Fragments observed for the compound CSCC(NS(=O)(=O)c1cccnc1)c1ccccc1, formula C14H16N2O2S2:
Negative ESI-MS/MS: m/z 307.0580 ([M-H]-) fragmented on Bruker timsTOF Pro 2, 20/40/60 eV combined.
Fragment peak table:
<pre>
78.035 (47) C5H4N-
122.019 (3)
141.997 (100) C5H4NO2S-
157.007 (8) C5H5N2O2S-
246.046 (18) C12H10N2O2S-
307.058 (79) C14H15N2O2S2-
</pre>
CCS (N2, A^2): 166.6
